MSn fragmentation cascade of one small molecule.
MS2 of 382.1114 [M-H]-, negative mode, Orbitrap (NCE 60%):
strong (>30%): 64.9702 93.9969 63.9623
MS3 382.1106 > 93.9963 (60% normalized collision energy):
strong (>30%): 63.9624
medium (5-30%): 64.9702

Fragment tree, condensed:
C16H21ClN5O2S- -(C15H17ClN4)-> CH4NO2S-
FORMULA	C16H22ClN5O2S
SMILES	CNS(=O)(=O)C1CCN(Cc2nnc(-c3ccc(Cl)cc3)n2C)CC1
